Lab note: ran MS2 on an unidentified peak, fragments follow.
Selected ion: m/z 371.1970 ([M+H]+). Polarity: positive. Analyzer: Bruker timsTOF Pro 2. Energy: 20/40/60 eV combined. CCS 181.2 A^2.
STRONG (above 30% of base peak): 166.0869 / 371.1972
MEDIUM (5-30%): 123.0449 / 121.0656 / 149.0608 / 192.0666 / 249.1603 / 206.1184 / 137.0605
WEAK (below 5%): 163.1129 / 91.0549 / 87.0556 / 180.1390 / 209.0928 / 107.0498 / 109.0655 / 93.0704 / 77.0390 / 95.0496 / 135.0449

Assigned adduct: [M+H]+. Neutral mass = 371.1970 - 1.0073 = 370.1897 Da.
Searched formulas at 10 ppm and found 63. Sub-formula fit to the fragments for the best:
C14H26N8O2S -0.6 ppm, 100%
C21H26N2O4 +1.3 ppm, 100%
C18H27FN2O5 -1.8 ppm, 100%
C16H27ClN6O2 +3.6 ppm, 100%
Equal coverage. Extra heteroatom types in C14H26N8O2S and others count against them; C21H26N2O4 stands (+1.3 ppm, RDBE 10).
How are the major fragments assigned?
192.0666 C10H10NO3+, loss of C11H17NO
166.0869 C9H12NO2+, loss of C12H15NO2
149.0608 C9H9O2+, loss of C12H18N2O2
123.0449 C7H7O2+, loss of C14H20N2O2
121.0656 C8H9O+, loss of C13H18N2O3
Parts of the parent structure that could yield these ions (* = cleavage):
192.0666 *C(=O)N1CCOc2cc(O)ccc2C1
166.0869 *N1CCOc2cc(O)ccc2C1
149.0608 *CCOc1cc(O)ccc1C*
Compound: COc1cccc(C(C)(C)CNC(=O)N2CCOc3cc(O)ccc3C2)c1; Formula: C21H26N2O4
